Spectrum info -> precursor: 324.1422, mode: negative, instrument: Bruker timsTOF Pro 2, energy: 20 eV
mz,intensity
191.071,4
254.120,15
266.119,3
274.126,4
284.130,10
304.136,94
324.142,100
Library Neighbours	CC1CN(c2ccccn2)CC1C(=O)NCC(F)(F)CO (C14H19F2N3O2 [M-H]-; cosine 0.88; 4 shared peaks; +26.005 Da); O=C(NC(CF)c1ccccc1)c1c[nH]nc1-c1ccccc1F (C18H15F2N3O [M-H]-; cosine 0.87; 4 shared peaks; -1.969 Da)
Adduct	[M-H]-
Candidate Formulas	C17H21F2NO3 (+1.6 ppm), C20H23NOS (-1.7 ppm), C9H20FN7O5 (-4.7 ppm), C10H18F3N7O2 (+6.4 ppm); 33 CHNOPSFCl formulas within 10 ppm
Formula	C17H21F2NO3
Fragments	304.136 C17H19FNO3-, 284.130 C17H18NO3-, 191.071 C11H11O3-
Groups	amide; phenol; alcohol; benzene ring; piperidine
Smiles	O=C(c1ccc2c(c1O)CCCC2)N1CCC(F)(F)C(CO)C1
